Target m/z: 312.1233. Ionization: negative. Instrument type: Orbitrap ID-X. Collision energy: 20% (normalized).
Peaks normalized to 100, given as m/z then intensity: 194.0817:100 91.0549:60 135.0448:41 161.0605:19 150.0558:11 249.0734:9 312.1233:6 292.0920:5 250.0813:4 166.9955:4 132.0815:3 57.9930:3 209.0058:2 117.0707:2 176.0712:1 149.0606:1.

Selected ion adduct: [M-H]-
State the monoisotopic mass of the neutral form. 313.1314
Proposed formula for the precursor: C18H18NO4-
What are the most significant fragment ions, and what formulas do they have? 194.0817 C10H12NO3-; 161.0605 C10H9O2-; 150.0558 C8H8NO2-; 135.0448 C8H7O2-; 91.0549 C7H7-
Identify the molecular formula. C18H19NO4
What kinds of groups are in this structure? carboxylic acid; amide; benzene ring
Annotation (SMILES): O=C(O)C(Cc1ccccc1)CN(O)C(=O)Cc1ccccc1
Which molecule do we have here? CPA inhibitor
